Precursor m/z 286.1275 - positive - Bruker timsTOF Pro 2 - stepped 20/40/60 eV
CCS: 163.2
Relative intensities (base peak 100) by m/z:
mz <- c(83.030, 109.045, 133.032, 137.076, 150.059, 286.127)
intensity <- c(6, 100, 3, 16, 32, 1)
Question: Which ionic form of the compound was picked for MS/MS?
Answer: [M+H]+
Question: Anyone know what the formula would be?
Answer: C14H20FNO2S
Question: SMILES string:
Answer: CCC(NCC1CCCS1(=O)=O)c1ccccc1F
